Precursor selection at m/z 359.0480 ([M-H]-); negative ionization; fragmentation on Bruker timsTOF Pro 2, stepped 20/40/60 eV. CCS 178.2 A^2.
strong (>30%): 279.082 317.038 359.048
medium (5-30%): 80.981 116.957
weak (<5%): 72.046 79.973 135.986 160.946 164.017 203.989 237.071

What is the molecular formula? C14H17ClN2O5S. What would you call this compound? 2-(N-{[4-(5-chlorothiophene-2-carbonyl)morpholin-2-yl]methyl}acetamido)acetic acid. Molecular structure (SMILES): CC(=O)N(CC(=O)O)CC1CN(C(=O)c2ccc(Cl)s2)CCO1.
